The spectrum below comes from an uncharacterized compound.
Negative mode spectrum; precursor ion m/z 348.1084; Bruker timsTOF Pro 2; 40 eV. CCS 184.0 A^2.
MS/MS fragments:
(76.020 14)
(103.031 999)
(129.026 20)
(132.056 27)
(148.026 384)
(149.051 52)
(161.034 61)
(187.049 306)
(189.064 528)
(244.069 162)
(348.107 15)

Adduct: [M-H]-
Neutral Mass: 349.1150
Precursor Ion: C16H13F3N5O-
Fragments: 189.064 C8H8F3N2-; 187.049 C8H6F3N2-; 161.034 C6H4F3N2-; 149.051 C8H6FN2-
Formula: C16H14F3N5O
Groups: amide; nitrile; pyridine; imidazole; trifluoromethyl
Smiles: C(=O)(NCC1CCc2nc(C(F)(F)F)cn2C1)c1ccc(C#N)cn1
Name: 5-cyano-N-{[2-(trifluoromethyl)-5H,6H,7H,8H-imidazo[1,2-a]pyridin-6-yl]methyl}pyridine-2-carboxamide
